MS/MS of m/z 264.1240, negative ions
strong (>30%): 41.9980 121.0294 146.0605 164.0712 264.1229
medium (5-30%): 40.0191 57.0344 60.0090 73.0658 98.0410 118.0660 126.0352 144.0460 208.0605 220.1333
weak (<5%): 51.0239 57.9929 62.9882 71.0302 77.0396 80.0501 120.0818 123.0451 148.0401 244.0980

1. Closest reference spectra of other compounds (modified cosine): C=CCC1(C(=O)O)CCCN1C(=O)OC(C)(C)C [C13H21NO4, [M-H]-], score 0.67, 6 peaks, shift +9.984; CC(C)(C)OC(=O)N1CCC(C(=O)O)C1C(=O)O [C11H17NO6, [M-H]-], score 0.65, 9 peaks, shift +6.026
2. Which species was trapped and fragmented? [M-H]-
3. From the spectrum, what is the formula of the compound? C14H19NO4
4. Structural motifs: carboxylic acid, carbamate, benzene ring
5. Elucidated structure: CC(NC(=O)OC(C)(C)C)c1ccc(C(=O)O)cc1
6. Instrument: Orbitrap ID-X, MSn scans merged into one pseudo-MS2
7. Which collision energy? merged NCE 20/30/40/60
